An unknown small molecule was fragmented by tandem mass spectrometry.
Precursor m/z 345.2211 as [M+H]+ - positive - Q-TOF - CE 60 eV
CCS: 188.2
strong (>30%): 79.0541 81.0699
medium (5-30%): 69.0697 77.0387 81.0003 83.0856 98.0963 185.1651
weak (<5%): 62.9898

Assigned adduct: [M+H]+. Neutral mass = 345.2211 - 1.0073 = 344.2138 Da.
24 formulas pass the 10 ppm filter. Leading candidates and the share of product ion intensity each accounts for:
C15H26F2N6O +0.6 ppm, 99%
C17H32N2O3S +1.3 ppm, 100%
C18H25FN6 +3.9 ppm, 99%
Peak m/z 62.9898 is consistent with CH3OS+, a subformula of C17H32N2O3S but not of C18H25FN6.
C17H32N2O3S is favoured by the fragmentation data (+1.3 ppm; RDBE 3).
So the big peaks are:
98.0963 C6H12N+, loss of C11H21NO3S
83.0856 C6H11+, loss of C11H22N2O3S
81.0699 C6H9+, loss of C11H24N2O3S
81.0003 CH5O2S+, loss of C16H28N2O
79.0541 C6H7+, loss of C11H26N2O3S
77.0387 C6H5+, loss of C11H28N2O3S
69.0697 C5H9+, loss of C12H24N2O3S
Possible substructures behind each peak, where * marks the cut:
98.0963 *NC1CCCC(*)C1
81.0003 *S(C)(=O)=O
Correct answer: C1(NC(=O)NCC2CCCC(CC)C2)CCCC(S(C)(=O)=O)C1 with formula C17H32N2O3S
